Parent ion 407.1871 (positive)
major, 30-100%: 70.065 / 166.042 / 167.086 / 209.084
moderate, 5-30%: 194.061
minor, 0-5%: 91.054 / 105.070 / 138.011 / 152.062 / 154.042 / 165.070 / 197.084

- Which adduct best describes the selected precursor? [M+H]+
- Formulas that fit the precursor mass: C25H27ClN2O (-3.4 ppm), C21H22F4N4 (+4.3 ppm), C19H32Cl2F4 (-4.7 ppm); 67 CHNOPSFCl formulas within 5 ppm
- what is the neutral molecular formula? C25H27ClN2O
- What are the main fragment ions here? 209.084 C11H14ClN2+; 167.086 C13H11+; 70.065 C4H8N+
- Diagnostic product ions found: 91.054 = benzyl/tropylium
- Deduced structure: OC(CN1CCN(c2cccc(Cl)c2)CC1)C(c1ccccc1)c1ccccc1
- Which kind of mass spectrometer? Orbitrap ID-X
- Energy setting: 45% (normalized)
